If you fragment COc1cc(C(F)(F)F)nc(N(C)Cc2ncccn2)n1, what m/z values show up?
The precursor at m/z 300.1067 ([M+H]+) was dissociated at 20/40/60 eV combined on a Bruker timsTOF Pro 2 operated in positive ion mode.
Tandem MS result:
(300.108,100.0) (C12H13F3N5O+); (220.070,38.1) (C8H9F3N3O+); (177.028,15.8) (C6H4F3N2O+); (257.065,4.8); (134.022,3.7); (81.045,2.8) (C4H5N2+); (122.072,2.5) (C6H8N3+); (83.061,2.4) (C4H7N2+); (179.043,2.1) (C6H6F3N2O+)
CCS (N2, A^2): 155.3
